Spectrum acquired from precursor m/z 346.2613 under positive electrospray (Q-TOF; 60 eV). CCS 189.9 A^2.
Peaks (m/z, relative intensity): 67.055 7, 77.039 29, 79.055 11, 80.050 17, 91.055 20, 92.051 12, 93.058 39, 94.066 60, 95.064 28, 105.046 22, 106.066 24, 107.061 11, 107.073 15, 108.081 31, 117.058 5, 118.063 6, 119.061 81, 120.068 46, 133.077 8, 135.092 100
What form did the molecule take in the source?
[M+H]+
State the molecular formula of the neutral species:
C19H31N5O
Structural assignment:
C1CC1c1c(CN2CCN(C(=O)NC3CCCCC3)CC2)cnn1C
